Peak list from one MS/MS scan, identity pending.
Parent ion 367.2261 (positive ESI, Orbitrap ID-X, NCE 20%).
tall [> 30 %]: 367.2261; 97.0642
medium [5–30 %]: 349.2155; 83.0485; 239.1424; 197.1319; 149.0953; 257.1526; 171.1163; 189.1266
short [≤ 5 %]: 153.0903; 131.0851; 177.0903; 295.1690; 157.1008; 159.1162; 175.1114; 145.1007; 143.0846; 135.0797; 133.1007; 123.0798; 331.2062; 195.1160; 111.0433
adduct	[M+H]+
formula	C24H30O3
groups	lactone, ketone, steroid-type tetracycle
name	Drospirenone
smiles	CC12CCC(=O)C=C1C1CC1C1C2CCC2(C)C1C1CC1C21CCC(=O)O1
reported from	Macaca fascicularis
